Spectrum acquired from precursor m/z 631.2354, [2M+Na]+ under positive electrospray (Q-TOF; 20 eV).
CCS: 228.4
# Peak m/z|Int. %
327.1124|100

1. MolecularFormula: C16H17FN2O3
2. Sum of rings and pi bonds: 9
